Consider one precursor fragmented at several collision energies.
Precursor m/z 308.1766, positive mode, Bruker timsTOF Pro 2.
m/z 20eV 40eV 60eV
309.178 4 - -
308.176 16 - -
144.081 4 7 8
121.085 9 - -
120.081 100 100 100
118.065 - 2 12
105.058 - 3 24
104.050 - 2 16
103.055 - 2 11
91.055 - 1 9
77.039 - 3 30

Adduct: [M+H]+
Fragments: 120.081 C8H10N+; 118.065 C8H8N+; 105.058 C7H7N+; 104.050 C7H6N+; 103.055 C8H7+; 77.039 C6H5+
Formula: C19H21N3O
Smiles: CN(CC(=O)NCCc1c[nH]c2ccccc12)c1ccccc1
